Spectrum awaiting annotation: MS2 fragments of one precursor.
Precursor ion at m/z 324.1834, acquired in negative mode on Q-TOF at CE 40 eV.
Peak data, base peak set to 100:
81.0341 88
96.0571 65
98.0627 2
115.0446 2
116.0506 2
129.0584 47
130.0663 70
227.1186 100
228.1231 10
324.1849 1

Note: [M-H]- assumed; M = 324.1834 + 1.0073 = 325.1907 Da.
Accurate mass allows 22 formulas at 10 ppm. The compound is C18H23N5O (+1.3 ppm, 10 rings plus double bonds).
Going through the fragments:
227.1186 C14H15N2O-, loss of C4H7N3
130.0663 C9H8N-, loss of C9H14N4O
129.0584 C9H7N-, loss of C9H15N4O
96.0571 C4H6N3-, loss of C14H16N2O
81.0341 C5H5O-, loss of C13H17N5
Observed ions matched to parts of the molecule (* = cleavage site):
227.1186 *C1(O)CCCN(Cc2cccc3[nH]ccc23)C1
130.0663 *Cc1cccc2[nH]ccc12
129.0584 *Cc1cccc2[nH]ccc12
96.0571 *Cc1nncn1C
All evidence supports C18H23N5O with the connectivity Cn1cnnc1CC1(O)CCCN(Cc2cccc3[nH]ccc23)C1.
